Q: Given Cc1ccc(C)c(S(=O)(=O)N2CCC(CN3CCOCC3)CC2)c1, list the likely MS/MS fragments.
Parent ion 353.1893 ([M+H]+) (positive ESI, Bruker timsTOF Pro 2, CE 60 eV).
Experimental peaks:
105.0703:100;
79.0546:24;
77.0390:23;
100.0760:20;
103.0546:18;
97.0887:3;
98.0967:3;
96.0814:2
